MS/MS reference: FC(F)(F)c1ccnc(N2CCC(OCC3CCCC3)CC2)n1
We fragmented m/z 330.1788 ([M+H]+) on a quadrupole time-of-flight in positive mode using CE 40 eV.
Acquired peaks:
mz,intensity,formula
147.0172,3,C5H2F3N2+
156.0374,4,
164.0436,5,C5H5F3N3+
174.0277,4,C6H3F3N3+
176.0437,100,C6H5F3N3+
182.0536,2,
188.0434,3,C7H5F3N3+
202.0593,68,C8H7F3N3+
228.0754,2,C10H9F3N3+
230.0907,59,C10H11F3N3+
